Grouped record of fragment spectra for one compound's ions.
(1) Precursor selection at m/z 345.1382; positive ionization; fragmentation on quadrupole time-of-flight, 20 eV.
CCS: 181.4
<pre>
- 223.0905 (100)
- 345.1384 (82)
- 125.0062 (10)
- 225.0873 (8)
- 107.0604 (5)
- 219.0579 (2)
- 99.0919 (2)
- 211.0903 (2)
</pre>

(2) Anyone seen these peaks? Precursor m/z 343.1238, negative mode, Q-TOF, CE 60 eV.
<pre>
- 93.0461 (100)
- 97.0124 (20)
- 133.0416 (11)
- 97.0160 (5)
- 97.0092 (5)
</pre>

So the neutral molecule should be 344.1309 from 345.1382 as [M+H]+; 344.1311 from 343.1238 as [M-H]-.
Q: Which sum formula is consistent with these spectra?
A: C17H20N4O2S
Q: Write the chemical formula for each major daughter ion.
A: from the [M+H]+ precursor, 223.0905 C11H15N2OS+; 125.0062 C6H5OS+; 107.0604 C6H7N2+
Q: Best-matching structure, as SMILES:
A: Cc1ccc(C(=O)N2CCN(CC(=O)Nc3ccncc3)CC2)s1
